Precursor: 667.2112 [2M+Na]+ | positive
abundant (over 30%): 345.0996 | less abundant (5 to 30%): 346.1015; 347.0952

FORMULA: C14H18N4O3S
INSTRUMENT: Bruker timsTOF Pro 2
COLLISION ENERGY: 20/40/60 eV combined
